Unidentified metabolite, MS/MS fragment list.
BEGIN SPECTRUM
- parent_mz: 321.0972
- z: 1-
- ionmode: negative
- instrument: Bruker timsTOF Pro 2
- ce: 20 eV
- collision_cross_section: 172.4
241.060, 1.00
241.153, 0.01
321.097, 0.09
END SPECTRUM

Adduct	[M-H]-
Formula	C15H13F3N4O
Smiles	Cn1c(C(=O)NCc2ncc[nH]2)cc2cc(C(F)(F)F)ccc21
